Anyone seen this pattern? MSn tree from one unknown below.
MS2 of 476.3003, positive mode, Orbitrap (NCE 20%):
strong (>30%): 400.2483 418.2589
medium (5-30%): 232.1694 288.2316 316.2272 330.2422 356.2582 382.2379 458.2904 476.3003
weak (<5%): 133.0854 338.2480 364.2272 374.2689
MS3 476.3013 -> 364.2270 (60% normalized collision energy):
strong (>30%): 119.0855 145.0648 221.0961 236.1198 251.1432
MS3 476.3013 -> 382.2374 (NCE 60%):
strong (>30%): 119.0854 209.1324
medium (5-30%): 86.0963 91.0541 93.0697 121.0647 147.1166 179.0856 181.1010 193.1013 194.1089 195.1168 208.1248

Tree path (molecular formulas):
C27H42NO6+ -(C3H12O4)-> C24H30NO2+
C27H42NO6+ -(C3H10O3)-> C24H32NO3+
Question: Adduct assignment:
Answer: [M+H]+
Question: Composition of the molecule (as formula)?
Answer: C27H41NO6
Question: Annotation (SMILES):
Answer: C1=C(C)C(C)C2C(CC(C)C)NC(=O)C23OC(=O)CC2OC(C)(C)OC2C(O)CCC(C)=CC13
